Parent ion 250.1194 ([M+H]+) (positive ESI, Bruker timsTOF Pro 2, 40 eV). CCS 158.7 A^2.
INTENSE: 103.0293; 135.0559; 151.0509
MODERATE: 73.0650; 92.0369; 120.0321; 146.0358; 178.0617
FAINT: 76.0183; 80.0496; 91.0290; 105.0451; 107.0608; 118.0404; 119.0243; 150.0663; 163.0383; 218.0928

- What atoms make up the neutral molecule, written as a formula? C12H15N3O3
- What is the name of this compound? 2-methoxy-4-[5-(2-methoxypropan-2-yl)-1,2,4-oxadiazol-3-yl]pyridine
- Top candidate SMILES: COc1cc(-c2noc(C(C)(C)OC)n2)ccn1
